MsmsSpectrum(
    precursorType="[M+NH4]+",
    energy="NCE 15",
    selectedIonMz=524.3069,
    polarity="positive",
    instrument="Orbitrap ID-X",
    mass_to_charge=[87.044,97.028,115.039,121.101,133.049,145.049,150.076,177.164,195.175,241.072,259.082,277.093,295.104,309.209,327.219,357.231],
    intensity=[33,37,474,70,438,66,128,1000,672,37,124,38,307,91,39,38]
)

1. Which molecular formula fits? C24H42O11
2. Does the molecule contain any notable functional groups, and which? alcohol; glycoside
3. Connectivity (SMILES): CC(O)C=CC1C(C)CC(OC2OC(COC3OCC(O)(CO)C3O)C(O)C(O)C2O)CC1(C)C
